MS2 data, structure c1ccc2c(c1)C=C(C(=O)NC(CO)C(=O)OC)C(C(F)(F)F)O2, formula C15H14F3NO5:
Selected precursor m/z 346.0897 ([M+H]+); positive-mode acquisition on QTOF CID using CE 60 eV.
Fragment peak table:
101.0388	12	C8H5+
129.0339	5	C9H5O+
133.0449	100
143.0295	10
149.0397	36
151.0349	44	C9H5F2+
163.0352	27	C10H5F2+
171.0406	6	C9H6F3+
177.0354	91
182.0339	25	C10H5F3+
199.0362	8	C10H6F3O+
227.0320	4	C11H6F3O2+
Collision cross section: 171.0
